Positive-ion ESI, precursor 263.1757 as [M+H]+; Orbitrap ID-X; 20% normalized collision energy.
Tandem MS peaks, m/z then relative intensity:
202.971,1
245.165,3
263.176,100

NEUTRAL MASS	262.1681
PRECURSOR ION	C15H23N2O2+
FORMULA	C15H22N2O2
RDBE	6
CLASS	Lupin alkaloids / Matrine alkaloids
NP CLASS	Alkaloids; Lysine alkaloids
GROUPS	lactam, piperidine
SMILES	O=C1C=CCC2C3CCC[N+]4([O-])CCCC(CN12)C34
NAME	Oxysophocarpine
